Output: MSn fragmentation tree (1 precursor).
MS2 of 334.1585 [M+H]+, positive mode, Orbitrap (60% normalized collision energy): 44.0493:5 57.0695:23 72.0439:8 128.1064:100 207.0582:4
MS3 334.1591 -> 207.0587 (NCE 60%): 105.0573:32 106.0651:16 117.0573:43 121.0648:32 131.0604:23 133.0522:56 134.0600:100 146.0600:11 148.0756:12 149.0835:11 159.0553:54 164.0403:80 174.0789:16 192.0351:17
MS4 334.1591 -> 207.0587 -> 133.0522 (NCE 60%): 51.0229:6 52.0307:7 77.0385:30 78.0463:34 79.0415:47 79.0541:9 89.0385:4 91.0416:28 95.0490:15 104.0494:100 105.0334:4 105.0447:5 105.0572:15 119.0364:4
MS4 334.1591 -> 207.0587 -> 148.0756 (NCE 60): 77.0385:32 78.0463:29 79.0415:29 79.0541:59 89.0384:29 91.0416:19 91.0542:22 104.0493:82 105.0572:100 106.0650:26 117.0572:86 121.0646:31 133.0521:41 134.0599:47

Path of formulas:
C17H24N3O2S+ -(C7H13NO)-> C10H11N2OS+ -(CHNS)-> C9H10NO+
1. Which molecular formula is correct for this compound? C17H23N3O2S
2. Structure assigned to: N-(2-((5-(4-methoxyphenyl)-1H-imidazol-2-yl)thio)ethyl)pivalamide
3. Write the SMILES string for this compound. COc1ccc(-c2cnc(SCCNC(=O)C(C)(C)C)[nH]2)cc1
